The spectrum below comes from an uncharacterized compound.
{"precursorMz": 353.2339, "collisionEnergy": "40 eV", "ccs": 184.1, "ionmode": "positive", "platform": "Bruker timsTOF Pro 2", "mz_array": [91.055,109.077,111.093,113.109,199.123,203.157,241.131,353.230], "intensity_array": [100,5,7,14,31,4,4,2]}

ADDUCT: [M+H]+
NEUTRAL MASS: 352.2263
FORMULA: C21H28N4O
RDBE: 10
GROUPS: amide, tertiary amine, benzene ring, pyrrolidine, pyrazole
SMILES: Cc1n[nH]c(C)c1CCC(=O)N1CC2CN(Cc3ccccc3)CC2C1
NAME: 1-[(3aR,6aS)-5-benzyl-octahydropyrrolo[3,4-c]pyrrol-2-yl]-3-(3,5-dimethyl-1H-pyrazol-4-yl)propan-1-one
